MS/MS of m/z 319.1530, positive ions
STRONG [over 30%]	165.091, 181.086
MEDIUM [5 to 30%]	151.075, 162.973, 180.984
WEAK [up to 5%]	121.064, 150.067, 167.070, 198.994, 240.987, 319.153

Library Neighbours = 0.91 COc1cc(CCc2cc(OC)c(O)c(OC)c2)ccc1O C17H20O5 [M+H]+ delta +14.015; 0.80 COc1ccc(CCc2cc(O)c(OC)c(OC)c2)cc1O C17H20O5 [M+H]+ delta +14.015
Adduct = [M+H]+
Formula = C18H22O5
Rdbe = 8
Class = Stilbenes
Np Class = Shikimates and Phenylpropanoids; Stilbenoids; Monomeric stilbenes
Groups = phenol; methoxy; benzene ring
Name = Chrysotoxine
Smiles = COc1ccc(CCc2cc(OC)c(O)c(OC)c2)cc1OC
Reported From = Dendrobium nobile, Dendrobium chryseum, Dendrobium chrysanthum and others
Instrument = Orbitrap ID-X
Collision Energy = NCE 20
